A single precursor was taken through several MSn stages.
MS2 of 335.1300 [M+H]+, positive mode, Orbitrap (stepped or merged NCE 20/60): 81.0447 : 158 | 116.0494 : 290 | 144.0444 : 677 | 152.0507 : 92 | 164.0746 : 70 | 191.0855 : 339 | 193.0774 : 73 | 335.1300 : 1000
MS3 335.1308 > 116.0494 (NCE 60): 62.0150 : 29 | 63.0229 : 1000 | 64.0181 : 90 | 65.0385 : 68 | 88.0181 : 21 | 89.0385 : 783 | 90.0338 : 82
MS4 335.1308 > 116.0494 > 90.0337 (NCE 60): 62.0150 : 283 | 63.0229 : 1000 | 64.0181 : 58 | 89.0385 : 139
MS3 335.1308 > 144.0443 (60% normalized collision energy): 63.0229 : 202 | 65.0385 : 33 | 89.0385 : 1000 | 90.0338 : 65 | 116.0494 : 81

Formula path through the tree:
C19H16FN4O+ -(C11H10FN3O)-> C8H6N+ -(C2H2)-> C6H4N+
C19H16FN4O+ -(C10H10FN3)-> C9H6NO+
1. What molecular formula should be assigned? C19H15FN4O
2. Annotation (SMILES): Cc1c(C#N)cccc1C(=O)Nc1ccc(-n2ccnc2C)c(F)c1
